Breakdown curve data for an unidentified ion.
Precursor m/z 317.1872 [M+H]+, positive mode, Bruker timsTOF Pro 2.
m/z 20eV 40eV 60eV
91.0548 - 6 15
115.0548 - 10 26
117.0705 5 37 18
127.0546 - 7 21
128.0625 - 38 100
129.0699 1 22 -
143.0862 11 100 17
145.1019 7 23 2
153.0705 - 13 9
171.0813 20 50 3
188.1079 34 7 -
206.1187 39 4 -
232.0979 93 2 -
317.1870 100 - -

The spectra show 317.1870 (C18H25N2O3+) as the strongest signal at low energy, with 128.0625 (C10H8+) taking its place at high energy.
Formula	C18H24N2O3
Smiles	CC1CC1CNC(=O)N1CCC(c2ccccc2C(=O)O)CC1
